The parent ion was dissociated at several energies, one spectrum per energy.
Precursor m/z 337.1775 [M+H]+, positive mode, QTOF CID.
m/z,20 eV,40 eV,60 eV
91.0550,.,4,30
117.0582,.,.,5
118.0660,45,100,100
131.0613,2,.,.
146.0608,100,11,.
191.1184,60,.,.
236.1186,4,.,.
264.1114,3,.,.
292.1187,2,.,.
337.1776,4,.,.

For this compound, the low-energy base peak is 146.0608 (C9H8NO+) and the high-energy base peak is 118.0660 (C8H8N+).
Fragments	191.1184 C11H15N2O+, 146.0608 C9H8NO+, 118.0660 C8H8N+, 91.0550 C7H7+
Formula	C18H20N6O
Smiles	CN(C)C(=O)Cc1ccccc1NCc1nnnn1-c1ccccc1
Name	N,N-dimethyl-2-(2-{[(1-phenyl-1H-1,2,3,4-tetrazol-5-yl)methyl]amino}phenyl)acetamide
